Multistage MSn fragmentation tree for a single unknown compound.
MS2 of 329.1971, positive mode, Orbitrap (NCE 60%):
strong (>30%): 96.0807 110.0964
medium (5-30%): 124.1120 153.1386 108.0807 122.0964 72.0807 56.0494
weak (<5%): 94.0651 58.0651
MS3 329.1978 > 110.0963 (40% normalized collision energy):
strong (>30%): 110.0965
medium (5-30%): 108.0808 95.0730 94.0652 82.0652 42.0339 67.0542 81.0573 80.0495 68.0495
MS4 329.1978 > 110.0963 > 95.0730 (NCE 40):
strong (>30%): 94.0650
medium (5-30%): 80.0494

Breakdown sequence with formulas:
C18H25N4O2+ -(C11H13N3O2)-> C7H12N+ -(CH3)-> C6H9N+
The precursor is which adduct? [M+H]+. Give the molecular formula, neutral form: C18H24N4O2. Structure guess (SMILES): COc1ccc(-c2noc(C(C)N3CCC4(CCNC4)C3)n2)cc1.
